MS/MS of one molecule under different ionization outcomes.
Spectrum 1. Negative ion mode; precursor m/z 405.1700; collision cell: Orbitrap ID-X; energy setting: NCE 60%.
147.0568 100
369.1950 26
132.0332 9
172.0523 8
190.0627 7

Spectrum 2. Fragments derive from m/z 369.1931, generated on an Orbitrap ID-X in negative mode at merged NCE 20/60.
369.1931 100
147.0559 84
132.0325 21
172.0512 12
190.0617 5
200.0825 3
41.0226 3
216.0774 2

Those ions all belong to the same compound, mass 370.2006 from 405.1700 as [M+Cl]-, 370.2004 from 369.1931 as [M-H]-.
1. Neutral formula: C20H26N4O3
2. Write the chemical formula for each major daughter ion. from the [M-H]- precursor, 190.0617 C9H8N3O2-, 172.0512 C9H6N3O-, 147.0559 C8H7N2O-, 132.0325 C7H4N2O-
3. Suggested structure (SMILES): c1c(C(=O)NC2CCN(C(=O)C3CCCCC3)C2)ccc2[nH]c(=O)n(C)c12
